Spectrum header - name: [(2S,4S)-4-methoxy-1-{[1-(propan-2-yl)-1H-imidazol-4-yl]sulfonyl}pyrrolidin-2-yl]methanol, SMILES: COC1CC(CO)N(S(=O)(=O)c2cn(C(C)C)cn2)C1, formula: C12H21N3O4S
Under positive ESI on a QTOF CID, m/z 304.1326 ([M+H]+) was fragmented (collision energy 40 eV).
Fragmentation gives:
80.0503; 35 / 82.0658; 32 / 98.0608; 25 / 100.0764; 15 / 109.0768; 17 / 113.0844; 18 / 114.9970; 30 / 130.9919; 94 / 149.0026; 24 / 157.0438; 34 / 173.0388; 100 / 191.0497; 20
CCS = 166.6
